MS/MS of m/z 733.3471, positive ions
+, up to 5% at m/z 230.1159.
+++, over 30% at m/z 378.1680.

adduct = [2M+Na]+
neutral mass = 355.1784
formula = C21H25NO4
fragments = 378.1680 C21H25NNaO4+
smiles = N1(C(=O)C(O)Cc2ccccc2)CC(Cc2cc(OC)cc(OC)c2)C1
name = (2S)-1-{3-[(3,5-dimethoxyphenyl)methyl]azetidin-1-yl}-2-hydroxy-3-phenylpropan-1-one
instrument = Bruker timsTOF Pro 2
collision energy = 60 eV
ccs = 261.5
